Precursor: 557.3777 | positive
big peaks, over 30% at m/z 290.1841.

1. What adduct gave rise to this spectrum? [2M+Na]+
2. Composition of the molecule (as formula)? C14H25N3O2
3. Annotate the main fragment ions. 290.1841 C14H25N3NaO2+
4. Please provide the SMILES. CC1(C(=O)NC2CCN(C(N)=O)C2)CCCCCC1
5. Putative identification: 3-(1-methylcycloheptaneamido)pyrrolidine-1-carboxamide
6. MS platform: Bruker timsTOF Pro 2
7. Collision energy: 60 eV
8. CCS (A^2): 233.8
